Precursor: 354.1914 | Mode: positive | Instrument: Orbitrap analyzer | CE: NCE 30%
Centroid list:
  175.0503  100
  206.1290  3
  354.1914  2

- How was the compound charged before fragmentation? [M+H]+
- Which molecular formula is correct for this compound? C19H23N5O2
- What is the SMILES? CCn1cc(C2CCN(C(=O)c3ccc4[nH]c(=O)n(C)c4c3)CC2)cn1
